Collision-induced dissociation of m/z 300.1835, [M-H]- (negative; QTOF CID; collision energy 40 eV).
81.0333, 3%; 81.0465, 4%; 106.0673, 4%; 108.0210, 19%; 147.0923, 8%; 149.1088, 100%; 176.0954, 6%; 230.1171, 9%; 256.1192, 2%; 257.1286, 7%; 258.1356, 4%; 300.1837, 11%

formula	C16H23N5O
fragments	230.1171 C12H14N4O-; 149.1088 C9H13N2-; 108.0210 C4H2N3O-
smiles	CC(C)n1cc(NC(=O)c2cc(C3CCCCC3)[nH]n2)cn1
name	3-cyclohexyl-N-[1-(propan-2-yl)-1H-pyrazol-4-yl]-1H-pyrazole-5-carboxamide
